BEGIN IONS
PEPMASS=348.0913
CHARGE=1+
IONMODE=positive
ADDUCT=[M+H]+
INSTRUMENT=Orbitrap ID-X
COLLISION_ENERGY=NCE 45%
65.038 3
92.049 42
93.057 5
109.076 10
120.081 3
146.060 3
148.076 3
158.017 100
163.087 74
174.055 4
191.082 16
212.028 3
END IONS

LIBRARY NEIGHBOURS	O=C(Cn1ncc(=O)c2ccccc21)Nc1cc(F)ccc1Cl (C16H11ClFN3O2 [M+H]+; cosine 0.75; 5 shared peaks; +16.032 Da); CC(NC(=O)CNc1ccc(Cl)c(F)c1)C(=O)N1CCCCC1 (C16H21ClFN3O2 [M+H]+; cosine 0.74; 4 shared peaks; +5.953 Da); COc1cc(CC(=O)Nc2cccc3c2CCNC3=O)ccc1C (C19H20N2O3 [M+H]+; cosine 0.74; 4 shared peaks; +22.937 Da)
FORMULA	C17H15ClFN3O2
NAME	EiM08-09420
SMILES	O=C(NCc1cccnc1)C1CC(=O)N(c2ccc(Cl)c(F)c2)C1
